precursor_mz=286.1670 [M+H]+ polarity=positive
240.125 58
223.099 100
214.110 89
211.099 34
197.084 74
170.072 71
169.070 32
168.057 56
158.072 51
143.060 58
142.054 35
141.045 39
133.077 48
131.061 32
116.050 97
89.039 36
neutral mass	285.1590
candidate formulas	C12H20FN5O2 (-1.3 ppm), C15H19N5O (+2.7 ppm), C9H21F2N5O3 (-5.3 ppm), C10H19F4N5 (+7.2 ppm); 14 CHNOPSFCl formulas within 10 ppm
formula	C15H19N5O
precursor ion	C15H20N5O+
smiles	Cc1cc(N)ncc1-c1cnc(N2CCCC(O)C2)nc1
instrument	Bruker timsTOF Pro 2
collision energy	60 eV
ccs	177.7
